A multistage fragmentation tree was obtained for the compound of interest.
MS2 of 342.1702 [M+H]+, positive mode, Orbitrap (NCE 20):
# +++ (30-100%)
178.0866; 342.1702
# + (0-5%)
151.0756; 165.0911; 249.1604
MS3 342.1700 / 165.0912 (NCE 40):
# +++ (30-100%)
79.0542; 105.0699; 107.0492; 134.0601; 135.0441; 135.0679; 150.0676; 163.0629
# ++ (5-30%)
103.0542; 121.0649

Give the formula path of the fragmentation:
C20H24NO4+, minus C10H11NO2 gives C10H13O2+
1. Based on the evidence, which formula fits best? C20H23NO4
2. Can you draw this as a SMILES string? COc1cc2c(cc1O)CCN1Cc3c(ccc(OC)c3OC)CC21
3. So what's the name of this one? (+)-Corypalmine
